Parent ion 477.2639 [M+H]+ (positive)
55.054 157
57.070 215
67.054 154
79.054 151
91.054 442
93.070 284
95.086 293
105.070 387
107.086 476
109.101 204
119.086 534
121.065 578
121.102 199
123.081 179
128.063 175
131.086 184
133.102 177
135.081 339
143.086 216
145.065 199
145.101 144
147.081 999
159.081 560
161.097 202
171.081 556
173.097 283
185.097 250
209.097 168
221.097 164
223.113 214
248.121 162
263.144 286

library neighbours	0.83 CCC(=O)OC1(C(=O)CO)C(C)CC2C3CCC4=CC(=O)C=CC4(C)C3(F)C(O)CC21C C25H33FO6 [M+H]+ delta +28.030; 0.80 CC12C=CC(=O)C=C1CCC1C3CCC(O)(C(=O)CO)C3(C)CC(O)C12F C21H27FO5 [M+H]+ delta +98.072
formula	C27H37FO6
precursor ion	C27H38FO6+
fragments	147.081 C10H11O+, 135.081 C9H11O+, 121.065 C8H9O+, 119.086 C9H11+, 107.086 C8H11+, 105.070 C8H9+, 95.086 C7H11+, 91.054 C7H7+
class	Lipids and lipid-like molecules > Steroids and steroid derivatives > Hydroxysteroids
smiles	CCCCC(=O)OC1(C(=O)CO)C(C)CC2C3CCC4=CC(=O)C=CC4(C)C3(F)C(O)CC21C
name	Betamethasone valerate
instrument	Orbitrap ID-X
collision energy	NCE 60%
